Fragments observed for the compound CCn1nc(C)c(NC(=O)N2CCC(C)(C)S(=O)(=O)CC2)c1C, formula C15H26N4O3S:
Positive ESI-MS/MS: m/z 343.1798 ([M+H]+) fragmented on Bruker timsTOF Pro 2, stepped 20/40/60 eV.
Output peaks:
(69.045,2) <C3H5N2+>; (95.061,3) <C5H7N2+>; (121.040,2) <C6H5N2O+>; (122.028,5) <C3H8NO2S+>; (138.067,28) <C6H8N3O+>; (166.098,100) <C8H12N3O+>; (178.090,6) <C7H16NO2S+>; (343.181,61) <C15H27N4O3S+>
Ion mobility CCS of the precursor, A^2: 182.8
